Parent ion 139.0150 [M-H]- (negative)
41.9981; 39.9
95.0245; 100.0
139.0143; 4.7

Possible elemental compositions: C5H4N2O3 (+0.6 ppm), C3H6F2N2S (+2.1 ppm). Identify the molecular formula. C5H4N2O3. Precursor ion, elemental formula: C5H3N2O3-. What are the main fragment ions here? 95.0245 C4H3N2O-, 41.9981 CNO-. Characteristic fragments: 41.9981 = cyanate. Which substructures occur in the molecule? carboxylic acid. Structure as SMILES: O=C(O)c1cn[nH]c(=O)c1. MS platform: Orbitrap ID-X. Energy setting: NCE 20%.
